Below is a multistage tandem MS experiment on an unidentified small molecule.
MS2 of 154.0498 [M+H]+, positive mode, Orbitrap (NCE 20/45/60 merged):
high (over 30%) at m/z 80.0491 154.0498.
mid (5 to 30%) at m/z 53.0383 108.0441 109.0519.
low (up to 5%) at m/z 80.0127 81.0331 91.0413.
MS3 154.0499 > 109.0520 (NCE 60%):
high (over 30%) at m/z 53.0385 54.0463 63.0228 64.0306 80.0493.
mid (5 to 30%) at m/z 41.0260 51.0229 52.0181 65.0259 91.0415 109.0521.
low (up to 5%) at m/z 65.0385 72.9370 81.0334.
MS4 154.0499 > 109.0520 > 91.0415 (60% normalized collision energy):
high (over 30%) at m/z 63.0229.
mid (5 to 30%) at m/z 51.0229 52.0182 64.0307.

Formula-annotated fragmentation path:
C7H8NO3+ -(CHO2)-> C6H7NO+ -(H2O)-> C6H5N+
Top-ranked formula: C7H7NO3
Best-matching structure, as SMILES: O=C(O)Cc1ccc(=O)[nH]c1
